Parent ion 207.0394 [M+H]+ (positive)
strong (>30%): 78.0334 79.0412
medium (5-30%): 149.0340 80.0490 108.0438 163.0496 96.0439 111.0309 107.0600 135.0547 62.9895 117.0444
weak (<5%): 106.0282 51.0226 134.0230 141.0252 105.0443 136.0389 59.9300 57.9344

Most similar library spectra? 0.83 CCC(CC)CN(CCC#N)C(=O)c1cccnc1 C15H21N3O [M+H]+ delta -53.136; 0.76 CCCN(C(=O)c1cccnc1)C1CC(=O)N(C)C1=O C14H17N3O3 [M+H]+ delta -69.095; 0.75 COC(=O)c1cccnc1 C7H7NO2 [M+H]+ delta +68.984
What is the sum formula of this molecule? C9H6N2O4
Top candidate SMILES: O=C(O)CN1C(=O)c2ccncc2C1=O
Which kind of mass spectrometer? Orbitrap ID-X
Which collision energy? NCE 60%
